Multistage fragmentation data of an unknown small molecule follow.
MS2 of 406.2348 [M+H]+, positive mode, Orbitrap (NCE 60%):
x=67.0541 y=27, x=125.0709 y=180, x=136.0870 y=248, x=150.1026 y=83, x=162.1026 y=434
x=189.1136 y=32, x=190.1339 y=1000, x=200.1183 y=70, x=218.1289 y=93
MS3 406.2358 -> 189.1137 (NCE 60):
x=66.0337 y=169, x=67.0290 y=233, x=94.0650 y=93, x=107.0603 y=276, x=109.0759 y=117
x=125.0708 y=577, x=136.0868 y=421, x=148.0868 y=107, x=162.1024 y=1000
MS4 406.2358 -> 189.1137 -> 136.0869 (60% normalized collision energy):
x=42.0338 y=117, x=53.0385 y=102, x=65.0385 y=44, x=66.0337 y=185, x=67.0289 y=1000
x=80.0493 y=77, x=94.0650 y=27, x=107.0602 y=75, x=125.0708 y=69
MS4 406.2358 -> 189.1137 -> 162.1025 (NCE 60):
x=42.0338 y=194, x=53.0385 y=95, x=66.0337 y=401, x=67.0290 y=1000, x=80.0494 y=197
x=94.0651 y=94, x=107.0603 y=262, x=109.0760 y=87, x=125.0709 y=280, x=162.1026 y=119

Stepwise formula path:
C22H28N7O+ -(C12H15N3O)-> C10H13N4+ -(C3H3N)-> C7H10N3+
C22H28N7O+ -(C12H15N3O)-> C10H13N4+ -(CHN)-> C9H12N3+
formula: C22H27N7O
smiles: Cc1cc(C)nc(N2CCCC(C(=O)Nc3n[nH]c(CCc4ccccc4)n3)C2)n1
